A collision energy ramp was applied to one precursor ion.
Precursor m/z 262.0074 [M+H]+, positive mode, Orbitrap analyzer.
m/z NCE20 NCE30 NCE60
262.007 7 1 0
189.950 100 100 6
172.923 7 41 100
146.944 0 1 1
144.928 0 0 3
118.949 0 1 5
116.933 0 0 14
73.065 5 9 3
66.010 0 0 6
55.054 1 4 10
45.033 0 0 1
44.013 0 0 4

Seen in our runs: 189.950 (C5H5BrNO2+) tops the low-energy scan, 172.923 (C5H2BrO2+) tops the high-energy scan.
What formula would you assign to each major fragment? 189.950 C5H5BrNO2+, 172.923 C5H2BrO2+, 116.933 C3H2Br+, 55.054 C4H7+. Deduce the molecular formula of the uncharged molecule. C9H12BrNO3. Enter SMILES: CC(C)(CO)NC(=O)c1ccc(Br)o1.
